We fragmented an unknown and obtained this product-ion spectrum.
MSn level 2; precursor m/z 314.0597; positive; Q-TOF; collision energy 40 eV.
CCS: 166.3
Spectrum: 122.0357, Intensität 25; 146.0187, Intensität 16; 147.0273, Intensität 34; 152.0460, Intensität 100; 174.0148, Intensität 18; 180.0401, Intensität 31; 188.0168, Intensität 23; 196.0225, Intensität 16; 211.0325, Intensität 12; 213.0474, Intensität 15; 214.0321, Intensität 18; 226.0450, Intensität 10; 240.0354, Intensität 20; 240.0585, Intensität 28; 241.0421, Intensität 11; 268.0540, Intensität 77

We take [M+H-CH3OH]+, so the intact neutral weighs 314.0597 + 31.0189 = 345.0786 Da.
Got 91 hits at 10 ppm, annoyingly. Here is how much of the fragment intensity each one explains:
C16H15N3O4S +0.9 ppm, 100%
C9H21ClN5O3PS -1.4 ppm, 100%
C10H16N7O3PS +3.9 ppm, 100%
Equal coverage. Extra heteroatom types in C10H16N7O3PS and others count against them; C16H15N3O4S stands (+0.9 ppm, RDBE 11).
Fragment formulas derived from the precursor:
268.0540 C14H10N3OS+, loss of formic acid (or H2O + CO) (CH2O2)
240.0585 C13H10N3S+, loss of C2H2O3
240.0354 C13H8N2OS+, loss of C2H4NO2
188.0168 C10H6NOS+, loss of C5H6N2O2
152.0460 C6H6N3O2+, loss of C9H6OS
147.0273 C9H7S+, loss of C6H5N3O3
122.0357 C5H4N3O+, loss of C10H8O2S
Observed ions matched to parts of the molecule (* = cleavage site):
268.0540 *Cc1c(C(=O)Nc2ccn(C*)n2)sc2ccccc12
188.0168 *Cc1c(C(=O)N*)sc2ccccc12
152.0460 *C(=O)Cn1ccc(NC(*)=O)n1
147.0273 *Cc1c(*)sc2ccccc12
The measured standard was 2-{3-[3-(methoxymethyl)-1-benzothiophene-2-amido]-1H-pyrazol-1-yl}acetic acid (C16H15N3O4S), SMILES O=C(Nc1ccn(CC(=O)O)n1)c1sc2ccccc2c1COC.
Similar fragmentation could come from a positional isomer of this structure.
